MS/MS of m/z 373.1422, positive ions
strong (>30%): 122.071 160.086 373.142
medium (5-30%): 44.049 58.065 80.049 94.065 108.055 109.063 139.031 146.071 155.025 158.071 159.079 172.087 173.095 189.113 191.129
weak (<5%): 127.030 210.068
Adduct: [M+H]+
Formula: C19H21ClN4O2
Fragments: 191.129 C10H15N4+, 189.113 C10H13N4+, 160.086 C9H10N3+, 146.071 C8H8N3+, 122.071 C6H8N3+
Smiles: Cc1cc(OCC(=O)N2CC3CN(c4ncccn4)CC3C2)ccc1Cl
Instrument: Orbitrap ID-X
Collision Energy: stepped or merged NCE 20/45/60
